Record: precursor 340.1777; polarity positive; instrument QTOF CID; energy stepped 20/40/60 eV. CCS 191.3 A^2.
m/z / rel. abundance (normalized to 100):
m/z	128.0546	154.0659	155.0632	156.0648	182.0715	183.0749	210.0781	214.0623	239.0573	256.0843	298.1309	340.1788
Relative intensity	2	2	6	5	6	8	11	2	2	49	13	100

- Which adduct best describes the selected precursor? [M+H]+
- Formula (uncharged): C18H21N5O2
- Structure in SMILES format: n1cc2c(C(=O)O)cc(C=Cc3ccnn3CCC)nc2n1C(C)C
